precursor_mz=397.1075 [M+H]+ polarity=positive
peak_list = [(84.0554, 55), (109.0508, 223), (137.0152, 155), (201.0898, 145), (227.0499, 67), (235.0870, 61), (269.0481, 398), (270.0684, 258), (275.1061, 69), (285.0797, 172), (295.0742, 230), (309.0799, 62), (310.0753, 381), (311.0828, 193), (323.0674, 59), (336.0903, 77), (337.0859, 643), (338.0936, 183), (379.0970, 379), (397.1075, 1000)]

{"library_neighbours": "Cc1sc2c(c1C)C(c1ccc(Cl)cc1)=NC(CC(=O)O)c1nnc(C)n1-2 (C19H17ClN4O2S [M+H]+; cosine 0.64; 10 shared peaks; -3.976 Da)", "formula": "C20H17ClN4O3", "groups": "carboxylic acid; methoxy; benzene ring; aryl chloride", "smiles": "COc1ccc2c(c1)C(c1ccc(Cl)cc1)=NC(CC(=O)O)c1nnc(C)n1-2", "name": "I-BET762 carboxylic acid", "instrument": "Orbitrap ID-X", "collision_energy": "merged NCE 20/45/60"}
